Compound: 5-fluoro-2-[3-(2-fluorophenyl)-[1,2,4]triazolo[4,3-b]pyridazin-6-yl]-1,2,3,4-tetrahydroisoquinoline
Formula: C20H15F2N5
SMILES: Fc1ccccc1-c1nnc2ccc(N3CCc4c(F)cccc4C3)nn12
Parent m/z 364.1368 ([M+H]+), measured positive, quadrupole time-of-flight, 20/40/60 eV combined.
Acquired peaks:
abundant (above 30% of base peak) | 364.1388 [C20H16F2N5+]
less abundant (5-30%) | 123.0611 [C8H8F+], 133.0453 [C9H6F+], 135.0520 [C5H5N5+], 150.0718 [C9H9FN+], 188.0875, 215.0740 [C11H8FN4+], 242.0844 [C12H9FN5+]
low abundance (below 5%) | 103.0550 [C8H7+], 122.0416 [C7H5FN+], 146.0523, 148.0565 [C9H7FN+]
CCS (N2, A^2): 182.9
